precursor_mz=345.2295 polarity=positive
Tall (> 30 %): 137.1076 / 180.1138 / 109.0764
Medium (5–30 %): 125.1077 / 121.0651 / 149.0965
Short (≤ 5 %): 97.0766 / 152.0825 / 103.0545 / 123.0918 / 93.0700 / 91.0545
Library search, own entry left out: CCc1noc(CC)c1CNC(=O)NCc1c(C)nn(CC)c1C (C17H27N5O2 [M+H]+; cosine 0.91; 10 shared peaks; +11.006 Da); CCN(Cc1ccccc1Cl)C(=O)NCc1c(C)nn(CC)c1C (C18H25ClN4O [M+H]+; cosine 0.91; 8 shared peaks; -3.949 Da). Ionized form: [M+H]+. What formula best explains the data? C19H28N4O2. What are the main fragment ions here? 180.1138 C9H14N3O+; 152.0825 C7H10N3O+; 149.0965 C10H13O+; 137.1076 C8H13N2+; 125.1077 C7H13N2+; 121.0651 C8H9O+; 109.0764 C6H9N2+; 97.0766 C5H9N2+. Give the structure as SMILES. CCOc1ccc(C(C)NC(=O)NCc2c(C)nn(CC)c2C)cc1. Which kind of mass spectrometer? Bruker timsTOF Pro 2. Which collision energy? 40 eV. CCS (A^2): 183.9.
